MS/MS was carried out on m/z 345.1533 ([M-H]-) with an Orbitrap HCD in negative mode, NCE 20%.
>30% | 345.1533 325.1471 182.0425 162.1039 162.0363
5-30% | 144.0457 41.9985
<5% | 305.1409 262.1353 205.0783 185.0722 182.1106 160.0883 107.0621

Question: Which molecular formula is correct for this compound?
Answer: C18H20F2N4O
Question: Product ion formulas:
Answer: 325.1471 C18H18FN4O-, 182.0425 C9H6F2NO-, 162.1039 C9H12N3-, 162.0363 C9H5FNO-, 144.0457 C9H6NO-
Question: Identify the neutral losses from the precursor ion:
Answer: FH (hydrogen fluoride) to 325.1471
Question: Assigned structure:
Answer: O=C(NC(c1ccccc1)C(F)F)N1CCn2nc(C3CC3)cc2C1
